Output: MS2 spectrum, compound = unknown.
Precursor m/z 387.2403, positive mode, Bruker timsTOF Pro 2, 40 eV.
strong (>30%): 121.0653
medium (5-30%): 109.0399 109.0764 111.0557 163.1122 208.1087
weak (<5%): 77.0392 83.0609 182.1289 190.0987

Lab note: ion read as [M+H]+, so M = 387.2403 - 1.0073 = 386.2330 Da.
How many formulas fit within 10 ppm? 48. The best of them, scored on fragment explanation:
C18H31FN4O4 +0.2 ppm, 100%
C19H35N2O4P -1.1 ppm, 100%
C14H30N10OS +1.4 ppm, 100%
C21H30N4O3 +3.2 ppm, 100%
Rather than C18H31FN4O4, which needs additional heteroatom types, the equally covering C21H30N4O3 is selected (+3.2 ppm, RDBE 9).
Sub-formulas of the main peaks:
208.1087 C10H14N3O2+, loss of C11H17NO
163.1122 C11H15O+, loss of C10H16N4O2
121.0653 C8H9O+, loss of C13H22N4O2
111.0557 C5H7N2O+, loss of C16H24N2O2
109.0764 C6H9N2+, loss of C15H22N2O3
109.0399 C5H5N2O+, loss of C16H26N2O2
83.0609 C4H7N2+, loss of C17H24N2O3
Which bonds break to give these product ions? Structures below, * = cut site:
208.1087 *C(=O)N1CCOC(C)(c2cnn(C)c2)C1
163.1122 *Cc1ccc(OCCC)cc1C
109.0764 *C(*)(C)c1cnn(C)c1
83.0609 *c1cnn(C)c1
Output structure c1cc(CNC(=O)N2CCOC(C)(c3cnn(C)c3)C2)c(C)cc1OCCC, formula C21H30N4O3.
